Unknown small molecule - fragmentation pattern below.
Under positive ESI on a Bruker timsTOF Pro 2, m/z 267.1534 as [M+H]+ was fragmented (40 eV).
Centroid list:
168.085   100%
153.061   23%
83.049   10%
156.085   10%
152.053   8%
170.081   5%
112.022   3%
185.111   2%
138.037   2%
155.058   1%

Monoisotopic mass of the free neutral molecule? 266.1453
Ion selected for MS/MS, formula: C14H23N2OS+
Peak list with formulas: 168.085 C9H14NS+, 156.085 C8H14NS+, 153.061 C8H11NS+, 152.053 C8H10NS+, 83.049 C5H7O+
Determine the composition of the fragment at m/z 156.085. C8H14NS+
Which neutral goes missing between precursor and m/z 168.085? C5H9NO
Suggest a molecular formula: C14H22N2OS
List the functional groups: amide, thiazole
What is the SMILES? C(C)(C)(C)c1csc(CCNC(=O)C2CC2C)n1
